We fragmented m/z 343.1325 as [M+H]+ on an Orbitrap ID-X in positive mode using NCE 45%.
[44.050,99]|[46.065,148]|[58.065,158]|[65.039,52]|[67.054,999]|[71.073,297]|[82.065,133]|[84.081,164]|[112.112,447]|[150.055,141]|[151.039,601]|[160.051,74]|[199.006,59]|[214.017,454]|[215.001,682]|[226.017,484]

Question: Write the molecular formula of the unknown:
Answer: C15H22N2O5S
Question: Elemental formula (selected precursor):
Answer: C15H23N2O5S+
Question: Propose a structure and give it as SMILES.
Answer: COc1ccc(C(=O)O)c(S(=O)(=O)NCC2CC(N(C)C)C2)c1
